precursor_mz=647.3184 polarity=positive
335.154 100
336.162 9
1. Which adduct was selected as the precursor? [2M+Na]+
2. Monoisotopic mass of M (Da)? 312.1649
3. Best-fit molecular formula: C16H22F2N2O2
4. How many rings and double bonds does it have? 6
5. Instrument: Bruker timsTOF Pro 2
6. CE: 20 eV
7. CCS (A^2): 242.3
